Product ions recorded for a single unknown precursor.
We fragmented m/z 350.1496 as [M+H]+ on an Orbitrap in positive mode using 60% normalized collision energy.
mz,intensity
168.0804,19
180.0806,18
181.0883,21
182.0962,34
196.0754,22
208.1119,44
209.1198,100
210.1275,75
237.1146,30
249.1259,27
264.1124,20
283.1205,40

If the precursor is [M+H]+, then M = 350.1496 - 1.0073 = 349.1423 Da.
Mass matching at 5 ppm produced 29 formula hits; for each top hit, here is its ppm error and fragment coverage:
C10H17F2N9O3 +0.2 ppm, 91%
C20H19N3O3 -0.9 ppm, 100%
C11H21FN7O3P -1.2 ppm, 94%
On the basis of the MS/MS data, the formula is C20H19N3O3 (-0.9 ppm; 13 rings and double bonds).
Consistent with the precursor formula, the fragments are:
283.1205 C17H17NO3+, loss of C3H3N2
264.1124 C16H14N3O+, loss of C4H6O2
237.1146 C16H15NO+, loss of C4H5N2O2
210.1275 C15H16N+, loss of C5H4N2O3
209.1198 C15H15N+, loss of C5H5N2O3
208.1119 C15H14N+, loss of C5H6N2O3
196.0754 C13H10NO+, loss of C7H10N2O2
182.0962 C13H12N+, loss of C7H8N2O3
181.0883 C13H11N+, loss of C7H9N2O3
Q: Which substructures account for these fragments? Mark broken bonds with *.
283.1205 *Cc1cccc(-c2cncc(C3OCCC3C(=O)O)c2)c1
264.1124 *OC(*)c1cncc(-c2cccc(Cn3cccn3)c2)c1
237.1146 *Cc1cccc(-c2cncc(C3OCCC3*)c2)c1
This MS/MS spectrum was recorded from O=C(O)C1CCOC1c1cncc(-c2cccc(Cn3cccn3)c2)c1, which has the formula C20H19N3O3.
